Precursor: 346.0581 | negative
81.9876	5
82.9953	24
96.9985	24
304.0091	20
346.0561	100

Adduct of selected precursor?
[M-H]-
Formula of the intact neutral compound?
C17H17NO3S2
Formula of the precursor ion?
C17H16NO3S2-
SMILES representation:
CC1CCc2oc3ccc(NS(=O)(=O)c4cccs4)cc3c2C1
Instrument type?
Orbitrap ID-X, MSn scans merged into one pseudo-MS2
Which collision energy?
merged NCE 20/40/60
